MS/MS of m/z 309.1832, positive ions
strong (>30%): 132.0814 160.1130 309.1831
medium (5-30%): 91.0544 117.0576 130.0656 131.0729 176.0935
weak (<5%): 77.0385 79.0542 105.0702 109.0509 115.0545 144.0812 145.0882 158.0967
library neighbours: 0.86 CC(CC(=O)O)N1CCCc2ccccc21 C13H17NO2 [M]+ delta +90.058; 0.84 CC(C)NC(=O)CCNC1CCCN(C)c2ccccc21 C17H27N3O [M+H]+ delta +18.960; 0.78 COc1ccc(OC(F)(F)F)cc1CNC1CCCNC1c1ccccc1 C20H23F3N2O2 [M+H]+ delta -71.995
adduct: [M+H]+
formula: C17H20N6
fragments: 160.1130 C11H14N+, 132.0814 C9H10N+, 117.0576 C8H7N+
smiles: n1cnc2nc(C)cc(NCCN3CCCc4ccccc43)n12
name: 5-methyl-N-[2-(1,2,3,4-tetrahydroquinolin-1-yl)ethyl]-[1,2,4]triazolo[1,5-a]pyrimidin-7-amine
instrument: Bruker timsTOF Pro 2
collision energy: stepped 20/40/60 eV
ccs: 167.1
